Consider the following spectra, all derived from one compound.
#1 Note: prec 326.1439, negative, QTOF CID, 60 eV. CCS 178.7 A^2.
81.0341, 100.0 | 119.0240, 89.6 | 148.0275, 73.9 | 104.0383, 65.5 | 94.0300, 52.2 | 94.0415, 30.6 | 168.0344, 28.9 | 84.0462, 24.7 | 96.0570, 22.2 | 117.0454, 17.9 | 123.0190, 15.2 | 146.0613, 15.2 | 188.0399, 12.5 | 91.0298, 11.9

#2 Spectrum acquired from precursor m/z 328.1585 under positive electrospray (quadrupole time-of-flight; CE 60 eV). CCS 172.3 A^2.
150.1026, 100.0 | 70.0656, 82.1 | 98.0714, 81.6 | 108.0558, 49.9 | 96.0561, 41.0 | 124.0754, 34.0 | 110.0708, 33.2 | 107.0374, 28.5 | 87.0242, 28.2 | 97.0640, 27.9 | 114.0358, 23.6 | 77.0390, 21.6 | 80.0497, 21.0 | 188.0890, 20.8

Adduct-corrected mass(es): 327.1512 from 326.1439 as [M-H]-, 327.1512 from 328.1585 as [M+H]+.
1. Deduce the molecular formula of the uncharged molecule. C14H19F2N5O2
2. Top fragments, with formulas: from the [M-H]- precursor, 119.0240 C6H3N2O-, 94.0415 C4H4N3-, 94.0300 C5H4NO-, 84.0462 C4H6NO-, 81.0341 C5H5O-
3. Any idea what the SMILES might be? Cn1ccc(N2CCCC(NC(=O)NC3CC(F)(F)C3)C2=O)n1
